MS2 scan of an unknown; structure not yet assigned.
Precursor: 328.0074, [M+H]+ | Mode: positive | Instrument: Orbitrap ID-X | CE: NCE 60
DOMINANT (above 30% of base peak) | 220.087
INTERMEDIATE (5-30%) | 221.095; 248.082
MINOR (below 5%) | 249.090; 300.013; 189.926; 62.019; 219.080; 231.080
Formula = C15H10BrN3O
Name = 1-Azakenpaullone
Smiles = O=C1Cc2c([nH]c3ccc(Br)cc23)-c2ncccc2N1
